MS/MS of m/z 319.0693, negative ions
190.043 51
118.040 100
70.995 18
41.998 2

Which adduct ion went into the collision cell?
[M-H]-
Molecule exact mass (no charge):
320.0766
Based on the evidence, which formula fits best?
C14H16N4OS2
Which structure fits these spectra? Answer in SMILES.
Cc1nc(Nc2ccccn2)sc1C(=O)N1CCSCC1
Best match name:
N-[4-METHYL-5-(THIOMORPHOLINE-4-CARBONYL)-1,3-THIAZOL-2-YL]PYRIDIN-2-AMINE
MS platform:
Orbitrap ID-X
Collision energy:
NCE 60
